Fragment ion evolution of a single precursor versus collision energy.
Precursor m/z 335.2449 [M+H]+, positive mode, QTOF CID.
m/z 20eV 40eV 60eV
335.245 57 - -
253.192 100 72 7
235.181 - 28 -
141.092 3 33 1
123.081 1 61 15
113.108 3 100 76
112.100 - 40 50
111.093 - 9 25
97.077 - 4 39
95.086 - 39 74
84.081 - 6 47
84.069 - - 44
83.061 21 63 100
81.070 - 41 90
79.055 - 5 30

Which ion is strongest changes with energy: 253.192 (C14H25N2O2+) at the low end, 83.061 (C4H7N2+) at the high end.
1. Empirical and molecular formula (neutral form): C18H30N4O2
2. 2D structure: CCN1CCN(C(=O)CCC2CCC(C)O2)CC1c1nccn1C
3. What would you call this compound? 1-[4-ethyl-3-(1-methyl-1H-imidazol-2-yl)piperazin-1-yl]-3-(5-methyloxolan-2-yl)propan-1-one
